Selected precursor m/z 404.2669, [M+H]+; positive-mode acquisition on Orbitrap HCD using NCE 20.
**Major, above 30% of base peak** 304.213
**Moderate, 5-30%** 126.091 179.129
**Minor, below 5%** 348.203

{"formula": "C21H33N5O3", "smiles": "CC(C)(C)OC(=O)N1CCC(CC(=O)N2C3CCC2CC(n2cncn2)C3)CC1"}
